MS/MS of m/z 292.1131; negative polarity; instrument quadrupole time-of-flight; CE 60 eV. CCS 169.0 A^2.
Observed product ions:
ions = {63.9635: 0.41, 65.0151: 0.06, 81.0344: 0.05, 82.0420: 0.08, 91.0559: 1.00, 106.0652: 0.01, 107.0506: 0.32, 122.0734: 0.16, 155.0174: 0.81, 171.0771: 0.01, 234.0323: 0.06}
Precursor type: [M-H]-. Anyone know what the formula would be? C14H19N3O2S. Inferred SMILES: Cc1ccc(S(=O)(=O)Nc2ccnn2C(C)(C)C)cc1.
